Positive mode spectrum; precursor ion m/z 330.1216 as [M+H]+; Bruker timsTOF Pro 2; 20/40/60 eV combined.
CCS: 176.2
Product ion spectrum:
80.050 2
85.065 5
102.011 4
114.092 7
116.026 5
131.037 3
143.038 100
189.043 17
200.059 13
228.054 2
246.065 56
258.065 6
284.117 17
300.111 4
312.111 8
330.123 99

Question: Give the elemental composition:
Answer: C14H20ClN3O4
Question: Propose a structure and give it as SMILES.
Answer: N(CC(=O)O)(C(=O)Cn1nc(C)c(Cl)c1C)C1CCOCC1
